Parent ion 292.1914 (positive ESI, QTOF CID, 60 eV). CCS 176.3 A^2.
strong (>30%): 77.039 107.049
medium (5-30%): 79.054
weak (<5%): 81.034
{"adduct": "[M+H]+", "formula": "C17H25NO3", "name": "(3R,5S)-1-{[3-(cyclopentyloxy)phenyl]methyl}-5-(hydroxymethyl)pyrrolidin-3-ol", "smiles": "OCC1CC(O)CN1Cc1cccc(OC2CCCC2)c1"}
